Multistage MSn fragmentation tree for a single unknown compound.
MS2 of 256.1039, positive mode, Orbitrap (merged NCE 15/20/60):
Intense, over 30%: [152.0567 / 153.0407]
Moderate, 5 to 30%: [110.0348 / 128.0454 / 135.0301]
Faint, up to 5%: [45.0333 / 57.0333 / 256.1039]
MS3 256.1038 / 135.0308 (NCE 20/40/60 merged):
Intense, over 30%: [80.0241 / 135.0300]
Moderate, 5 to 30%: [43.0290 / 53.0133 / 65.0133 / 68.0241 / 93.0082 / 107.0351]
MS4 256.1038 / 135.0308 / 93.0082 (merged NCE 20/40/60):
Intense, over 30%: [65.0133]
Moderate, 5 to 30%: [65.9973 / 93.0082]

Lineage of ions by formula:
C9H14N5O4+, minus C4H11NO3 gives C5H3N4O+, minus CH2N2 gives C4HN2O+
Q: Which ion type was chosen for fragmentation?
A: [M+H]+
Q: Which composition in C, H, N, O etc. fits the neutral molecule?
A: C9H13N5O4
Q: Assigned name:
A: Ganciclovir
Q: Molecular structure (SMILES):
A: c12ncn(COC(CO)CO)c1[nH]c(N)nc2=O
